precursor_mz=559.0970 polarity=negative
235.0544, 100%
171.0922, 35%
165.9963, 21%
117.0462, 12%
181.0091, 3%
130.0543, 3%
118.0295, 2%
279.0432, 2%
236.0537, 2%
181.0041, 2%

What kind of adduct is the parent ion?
[2M-H]-
Formula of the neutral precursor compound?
C12H12N2O4S
Assign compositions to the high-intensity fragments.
235.0544 C11H11N2O2S-; 165.9963 C7H4NO2S-
Anyone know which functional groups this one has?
carboxylic acid; nitrile; sulfonamide; benzene ring; pyrrolidine
What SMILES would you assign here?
N#Cc1ccc(S(=O)(=O)N2CCC(C(=O)O)C2)cc1
Instrument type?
Bruker timsTOF Pro 2
Which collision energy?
60 eV
CCS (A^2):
212.6
